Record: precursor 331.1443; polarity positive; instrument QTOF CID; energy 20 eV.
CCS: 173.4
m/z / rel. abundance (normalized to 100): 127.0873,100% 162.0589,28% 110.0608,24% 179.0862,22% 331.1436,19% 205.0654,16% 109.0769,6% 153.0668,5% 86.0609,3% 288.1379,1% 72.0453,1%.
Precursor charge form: [M+H]+. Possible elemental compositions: C13H22N4O4S (+2.6 ppm), C12H27ClN2O4S (-3.0 ppm), C12H25F2N2O2PS (+8.4 ppm); 60 CHNOPSFCl formulas within 10 ppm. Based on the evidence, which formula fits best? C13H22N4O4S. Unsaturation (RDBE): 5. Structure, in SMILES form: CCc1noc(C)c1NC(=O)NC1CCCN(S(C)(=O)=O)C1.
